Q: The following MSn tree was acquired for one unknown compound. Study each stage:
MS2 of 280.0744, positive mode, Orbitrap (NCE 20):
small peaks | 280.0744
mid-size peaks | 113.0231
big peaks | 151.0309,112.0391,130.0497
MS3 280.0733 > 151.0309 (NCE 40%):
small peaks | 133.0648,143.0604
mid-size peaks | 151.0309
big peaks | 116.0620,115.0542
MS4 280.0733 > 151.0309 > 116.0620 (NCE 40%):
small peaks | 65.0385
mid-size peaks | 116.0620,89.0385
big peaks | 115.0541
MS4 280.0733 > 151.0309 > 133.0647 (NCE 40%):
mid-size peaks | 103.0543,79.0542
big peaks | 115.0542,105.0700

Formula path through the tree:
C14H15ClNO3+ -(C5H7NO3)-> C9H8Cl+ -(Cl)-> C9H8+
Adduct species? [M+H]+
Which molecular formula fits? C14H14ClNO3
Top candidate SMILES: O=C(O)C1CC1C(=O)NC1CCc2c(Cl)cccc21
